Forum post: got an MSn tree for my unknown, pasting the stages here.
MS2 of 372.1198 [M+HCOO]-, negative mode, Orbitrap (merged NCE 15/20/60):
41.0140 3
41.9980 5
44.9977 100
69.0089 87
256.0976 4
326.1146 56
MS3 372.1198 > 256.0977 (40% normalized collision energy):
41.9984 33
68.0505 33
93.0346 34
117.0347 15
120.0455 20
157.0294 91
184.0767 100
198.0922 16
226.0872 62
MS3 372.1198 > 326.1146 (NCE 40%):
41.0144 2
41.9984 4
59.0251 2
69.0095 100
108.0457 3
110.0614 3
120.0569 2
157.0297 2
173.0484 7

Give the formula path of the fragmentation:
C18H18N3O6- -(C3H4N2O3)-> C15H14NO3-
C18H18N3O6- -(CH2O2)-> C17H16N3O4-
FORMULA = C17H17N3O4
NAME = 2-(1-benzofuran-3-yl)-N-[4-(1,2,4-oxadiazol-3-yl)oxan-4-yl]acetamide
SMILES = O=C(Cc1coc2ccccc12)NC1(c2ncon2)CCOCC1
